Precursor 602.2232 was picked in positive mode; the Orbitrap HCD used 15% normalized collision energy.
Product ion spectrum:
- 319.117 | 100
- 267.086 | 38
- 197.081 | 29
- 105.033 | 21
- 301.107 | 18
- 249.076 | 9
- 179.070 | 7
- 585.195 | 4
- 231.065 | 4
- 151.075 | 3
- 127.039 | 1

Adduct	[M+NH4]+
Formula	C30H32O12
Smiles	C1(OC23CC4C(O)CC2(C)OC(=O)C43COC(=O)c2ccccc2)OC(COC(=O)c2ccccc2)C(O)C(O)C1O
Name	Benzoylalbiflorin
